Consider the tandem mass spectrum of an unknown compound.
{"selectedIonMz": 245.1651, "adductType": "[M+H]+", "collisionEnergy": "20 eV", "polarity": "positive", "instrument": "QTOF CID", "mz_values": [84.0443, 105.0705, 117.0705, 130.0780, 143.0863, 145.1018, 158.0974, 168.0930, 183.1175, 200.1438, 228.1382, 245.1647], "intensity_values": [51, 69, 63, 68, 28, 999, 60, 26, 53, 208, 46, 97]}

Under [M+H]+, neutral M equals 245.1651 - 1.0073 = 244.1578 Da.
10 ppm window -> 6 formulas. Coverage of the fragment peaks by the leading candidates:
C15H20N2O +1.1 ppm, 100%
C12H21FN2O2 -3.6 ppm, 6%
C13H25O2P -5.7 ppm, 0%
C10H20F4N2 +6.4 ppm, 3%
C8H17FN8 +7.4 ppm, 81%
m/z 200.1438: C14H18N+ (C15H20N2O); unassigned (C8H17FN8).
Fragment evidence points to C15H20N2O; deviation +1.1 ppm, 7 rings plus double bonds.
Top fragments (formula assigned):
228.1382 C15H18NO+, loss of ammonia (H3N)
200.1438 C14H18N+, loss of formamide (or NH3 + CO) (CH3NO)
183.1175 C14H15+, loss of CH6N2O
158.0974 C11H12N+, loss of C4H9NO
145.1018 C11H13+, loss of C4H8N2O
130.0780 C10H10+, loss of C5H11N2O
117.0705 C9H9+, loss of C6H12N2O
105.0705 C8H9+, loss of C7H12N2O
84.0443 C4H6NO+, loss of C11H15N
Solution: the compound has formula C15H20N2O and SMILES Cc1ccccc1C1CC(NC2(C(N)=O)CC2)C1.
